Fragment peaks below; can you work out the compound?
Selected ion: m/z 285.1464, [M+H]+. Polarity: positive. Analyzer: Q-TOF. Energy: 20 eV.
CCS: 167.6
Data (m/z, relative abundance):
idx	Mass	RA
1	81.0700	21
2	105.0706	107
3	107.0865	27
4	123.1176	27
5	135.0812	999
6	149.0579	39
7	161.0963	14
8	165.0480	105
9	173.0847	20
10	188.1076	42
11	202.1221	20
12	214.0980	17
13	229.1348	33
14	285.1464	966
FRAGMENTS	149.0579 C5H5N6+; 135.0812 C9H11O+; 105.0706 C8H9+
FORMULA	C14H16N6O
SMILES	COc1ccc(C)cc1CN(C)c1ccc2nnnn2n1
